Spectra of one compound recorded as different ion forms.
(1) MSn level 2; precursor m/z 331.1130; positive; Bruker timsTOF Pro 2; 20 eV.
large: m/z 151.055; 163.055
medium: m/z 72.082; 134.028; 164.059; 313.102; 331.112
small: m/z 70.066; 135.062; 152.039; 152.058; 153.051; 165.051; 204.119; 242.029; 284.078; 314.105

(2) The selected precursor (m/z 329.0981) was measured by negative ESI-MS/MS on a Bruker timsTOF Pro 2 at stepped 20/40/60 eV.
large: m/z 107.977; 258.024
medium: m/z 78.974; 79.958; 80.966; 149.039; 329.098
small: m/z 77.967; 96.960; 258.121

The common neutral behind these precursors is 330.1057 from 331.1130 as [M+H]+; 330.1054 from 329.0981 as [M-H]-.
Provide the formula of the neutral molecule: C14H19FN2O4S. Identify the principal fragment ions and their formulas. from the [M+H]+ precursor, 313.102 C14H18FN2O3S+, 163.055 C10H8FO+, 151.055 C9H8FO+, 134.028 C4H8NO2S+, 72.082 C4H10N+. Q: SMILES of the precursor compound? C1CCN(S(=O)(=O)NCC(Cc2cccc(F)c2)C(=O)O)C1.
